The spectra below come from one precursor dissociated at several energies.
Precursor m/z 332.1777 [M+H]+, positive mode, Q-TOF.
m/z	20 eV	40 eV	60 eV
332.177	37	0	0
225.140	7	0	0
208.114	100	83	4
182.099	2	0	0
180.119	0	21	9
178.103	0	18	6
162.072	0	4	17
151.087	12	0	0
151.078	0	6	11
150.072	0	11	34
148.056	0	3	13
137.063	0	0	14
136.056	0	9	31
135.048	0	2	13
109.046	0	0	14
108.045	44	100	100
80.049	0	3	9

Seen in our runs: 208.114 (C12H15FNO+) tops the low-energy scan, 108.045 (C6H6NO+) tops the high-energy scan.
Q: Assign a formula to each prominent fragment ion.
208.114 C12H15FNO+; 180.119 C11H15FN+; 178.103 C11H13FN+; 162.072 C10H9FN+; 150.072 C9H9FN+; 148.056 C9H7FN+; 136.056 C8H7FN+; 135.048 C8H6FN+
Which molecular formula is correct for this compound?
C18H22FN3O2
Elucidated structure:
Cc1[nH]ccc1C(=O)NC(C)c1cc(F)ccc1N1CCOCC1
